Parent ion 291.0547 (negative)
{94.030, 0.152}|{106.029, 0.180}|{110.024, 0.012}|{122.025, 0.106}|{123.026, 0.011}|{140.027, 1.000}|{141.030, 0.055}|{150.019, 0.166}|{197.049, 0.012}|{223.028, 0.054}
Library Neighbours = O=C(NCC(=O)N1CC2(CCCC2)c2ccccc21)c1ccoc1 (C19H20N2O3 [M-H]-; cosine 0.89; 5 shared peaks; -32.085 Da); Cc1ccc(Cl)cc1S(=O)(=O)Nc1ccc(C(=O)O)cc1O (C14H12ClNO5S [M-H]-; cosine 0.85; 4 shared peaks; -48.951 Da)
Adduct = [M-H]-
Neutral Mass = 292.0615
Candidate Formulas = C6H15Cl2FN6O2 (+0.8 ppm), C10H14FN2O5P (-1.6 ppm), C14H13ClN2O3 (+1.7 ppm), C10H17ClF3O2P (+4.4 ppm), C12H10ClFN6 (-6.8 ppm); 62 CHNOPSFCl formulas within 10 ppm
Formula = C14H13ClN2O3
Precursor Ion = C14H12ClN2O3-
Smiles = c1cc(Cl)cc(C)c1NC(=O)CNC(=O)c1ccoc1
Instrument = Bruker timsTOF Pro 2
Collision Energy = 40 eV
Ccs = 167.4
